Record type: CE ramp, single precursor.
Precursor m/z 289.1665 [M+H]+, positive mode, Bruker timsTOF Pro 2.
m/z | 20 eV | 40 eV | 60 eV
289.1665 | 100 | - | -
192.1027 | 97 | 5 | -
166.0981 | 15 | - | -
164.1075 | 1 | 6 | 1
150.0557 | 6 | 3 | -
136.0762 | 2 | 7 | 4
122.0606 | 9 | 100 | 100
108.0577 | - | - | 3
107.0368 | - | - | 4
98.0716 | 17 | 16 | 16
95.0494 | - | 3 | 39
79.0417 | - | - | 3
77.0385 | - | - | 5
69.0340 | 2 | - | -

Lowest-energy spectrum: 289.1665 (C15H21N4O2+) on top. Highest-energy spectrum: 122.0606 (C7H8NO+) on top.
fragments: 192.1027 C11H14NO2+; 166.0981 C8H12N3O+; 122.0606 C7H8NO+; 98.0716 C4H8N3+; 95.0494 C6H7O+
formula: C15H20N4O2
smiles: COc1ccc(NC(=O)C(C)Cn2nc(C)nc2C)cc1
